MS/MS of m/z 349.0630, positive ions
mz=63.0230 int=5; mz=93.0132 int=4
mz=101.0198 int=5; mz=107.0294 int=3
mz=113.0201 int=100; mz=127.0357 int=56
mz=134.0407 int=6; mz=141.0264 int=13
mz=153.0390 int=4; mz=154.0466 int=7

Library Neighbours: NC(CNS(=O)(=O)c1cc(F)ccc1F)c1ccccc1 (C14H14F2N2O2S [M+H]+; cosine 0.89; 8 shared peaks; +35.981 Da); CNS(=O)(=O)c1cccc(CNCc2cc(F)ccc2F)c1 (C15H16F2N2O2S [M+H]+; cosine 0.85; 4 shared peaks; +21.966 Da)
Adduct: [M+H]+
Formula: C14H12F4N2O2S
Fragments: 154.0466 C8H6F2N+, 127.0357 C7H5F2+, 113.0201 C6H3F2+, 93.0132 C6H2F+
Smiles: NC(CNS(=O)(=O)c1cccc(F)c1F)c1ccc(F)cc1F
Name: N-[2-amino-2-(2,4-difluorophenyl)ethyl]-2,3-difluorobenzene-1-sulfonamide
Instrument: Bruker timsTOF Pro 2
Collision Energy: 60 eV
Ccs: 173.2
